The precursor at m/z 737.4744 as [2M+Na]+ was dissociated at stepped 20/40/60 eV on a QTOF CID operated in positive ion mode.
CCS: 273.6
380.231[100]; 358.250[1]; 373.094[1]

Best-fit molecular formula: C21H31N3O2. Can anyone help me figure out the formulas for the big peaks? 380.231 C21H31N3NaO2+.
